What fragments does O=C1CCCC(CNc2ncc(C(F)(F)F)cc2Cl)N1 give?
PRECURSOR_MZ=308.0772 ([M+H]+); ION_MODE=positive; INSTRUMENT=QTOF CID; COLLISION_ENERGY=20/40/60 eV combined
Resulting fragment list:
idx	Peak m/z	norm. int. %	ion
1	308.078	100	C12H14ClF3N3O+
2	268.065	53	C12H12ClFN3O+
3	95.050	25	C6H7O+
4	209.009	17	C7H5ClF3N2+
5	112.076	15	C6H10NO+
6	197.009	15	C6H5ClF3N2+
7	288.072	14	C12H13ClF2N3O+
8	179.983	10	C6H2ClF3N+
9	291.052	10	C12H11ClF3N2O+
10	174.023	7
11	70.066	5	C4H8N+
12	67.055	4	C5H7+
13	84.081	4	C5H10N+
14	69.071	3	C5H9+
15	141.026	2	C6H3F2N2+
16	240.070	2	C11H12ClFN3+
17	159.976	2	C6HClF2N+
18	221.010	2	C8H5ClF3N2+
CCS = 166.3
